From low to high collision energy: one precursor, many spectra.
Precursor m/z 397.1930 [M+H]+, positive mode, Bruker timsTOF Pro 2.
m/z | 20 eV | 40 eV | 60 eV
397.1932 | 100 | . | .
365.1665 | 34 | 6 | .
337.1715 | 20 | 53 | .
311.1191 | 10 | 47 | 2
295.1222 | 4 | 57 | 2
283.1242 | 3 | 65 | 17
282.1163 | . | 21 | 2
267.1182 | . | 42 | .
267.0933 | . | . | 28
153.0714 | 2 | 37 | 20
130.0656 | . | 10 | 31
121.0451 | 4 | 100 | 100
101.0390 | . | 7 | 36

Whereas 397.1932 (C23H26FN2O3+) is the most intense fragment under gentle conditions, 121.0451 (C8H6F+) prevails under harsh ones.
formula: C23H25FN2O3
smiles: COC(C)(C(=O)Nc1ccc2c(c1)CCC(=O)N2CC1CC1)c1ccccc1F
